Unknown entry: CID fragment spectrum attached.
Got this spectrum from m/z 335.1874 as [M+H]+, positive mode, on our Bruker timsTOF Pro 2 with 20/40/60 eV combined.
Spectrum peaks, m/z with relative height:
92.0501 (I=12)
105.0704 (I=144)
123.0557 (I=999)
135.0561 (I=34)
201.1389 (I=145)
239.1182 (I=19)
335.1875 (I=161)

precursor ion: C20H23N4O+
formula: C20H22N4O
groups: amide; benzene ring; pyridine; pyrazole
smiles: n1(C)ncc(C(=O)N(Cc2cccc(C)c2)Cc2ccccn2)c1C
name: 1,5-dimethyl-N-[(3-methylphenyl)methyl]-N-[(pyridin-2-yl)methyl]-1H-pyrazole-4-carboxamide
